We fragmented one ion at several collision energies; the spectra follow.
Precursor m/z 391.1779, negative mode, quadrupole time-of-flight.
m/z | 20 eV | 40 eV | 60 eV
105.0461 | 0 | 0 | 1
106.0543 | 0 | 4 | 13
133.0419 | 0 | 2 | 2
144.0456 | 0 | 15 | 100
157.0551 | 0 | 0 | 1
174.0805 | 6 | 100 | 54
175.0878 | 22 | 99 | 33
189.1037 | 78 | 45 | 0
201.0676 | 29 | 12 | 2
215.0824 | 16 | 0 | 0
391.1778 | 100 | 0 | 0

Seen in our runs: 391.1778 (C22H23N4O3-) tops the low-energy scan, 144.0456 (C9H6NO-) tops the high-energy scan.
- Precursor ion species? [M-H]-
- Annotate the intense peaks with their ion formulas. 215.0824 C12H11N2O2-; 201.0676 C11H9N2O2-; 189.1037 C11H13N2O-; 175.0878 C10H11N2O-; 174.0805 C10H10N2O-; 144.0456 C9H6NO-; 106.0543 C6H6N2-
- What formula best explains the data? C22H24N4O3
- Structure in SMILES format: COc1ccc2[nH]cc(CCNC(=O)Nc3ccc(NC(=O)C4CC4)cc3)c2c1
- Identified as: N-[4-({[2-(5-methoxy-1H-indol-3-yl)ethyl]carbamoyl}amino)phenyl]cyclopropanecarboxamide
